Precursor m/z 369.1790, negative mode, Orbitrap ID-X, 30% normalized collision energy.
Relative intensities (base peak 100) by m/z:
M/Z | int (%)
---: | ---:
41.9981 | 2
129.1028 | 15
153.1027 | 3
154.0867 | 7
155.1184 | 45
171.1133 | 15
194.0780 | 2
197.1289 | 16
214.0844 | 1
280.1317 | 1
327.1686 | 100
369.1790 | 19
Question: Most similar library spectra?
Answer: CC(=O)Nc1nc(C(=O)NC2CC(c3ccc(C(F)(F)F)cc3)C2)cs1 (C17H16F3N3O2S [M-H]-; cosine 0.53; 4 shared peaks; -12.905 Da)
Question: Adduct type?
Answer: [M-H]-
Question: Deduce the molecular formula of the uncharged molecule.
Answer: C19H25F3N2O2
Question: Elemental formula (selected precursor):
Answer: C19H24F3N2O2-
Question: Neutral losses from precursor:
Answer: C2H2O (ketene) to 327.1686
Question: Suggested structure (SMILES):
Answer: CCC(C)C(NC(C)=O)C(=O)NC1CC(c2ccc(C(F)(F)F)cc2)C1
